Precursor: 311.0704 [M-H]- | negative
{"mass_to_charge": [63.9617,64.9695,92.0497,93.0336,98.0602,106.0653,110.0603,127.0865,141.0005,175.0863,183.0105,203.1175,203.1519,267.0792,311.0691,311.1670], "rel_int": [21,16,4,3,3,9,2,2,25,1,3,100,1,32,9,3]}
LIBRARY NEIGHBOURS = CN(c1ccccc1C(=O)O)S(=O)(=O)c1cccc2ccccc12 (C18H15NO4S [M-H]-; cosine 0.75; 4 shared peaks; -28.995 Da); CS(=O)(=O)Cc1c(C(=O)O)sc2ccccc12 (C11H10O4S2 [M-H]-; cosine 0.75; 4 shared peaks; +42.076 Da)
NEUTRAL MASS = 312.0780
FORMULA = C13H16N2O5S
NEUTRAL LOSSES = CO2 (carbon dioxide) to 267.0792
SMILES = CNC(=O)C1CCCN1S(=O)(=O)c1ccccc1C(=O)O
INSTRUMENT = Orbitrap ID-X
COLLISION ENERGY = stepped or merged NCE 15/20/60
